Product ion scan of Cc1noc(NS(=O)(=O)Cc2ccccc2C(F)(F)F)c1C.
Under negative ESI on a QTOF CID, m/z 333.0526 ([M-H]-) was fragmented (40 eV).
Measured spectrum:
> 30 %:
110.0483
5–30 %:
109.0404; 145.0269; 159.0425; 238.0149; 78.9725
≤ 5 %:
95.0248; 77.9648; 132.9839; 111.0566
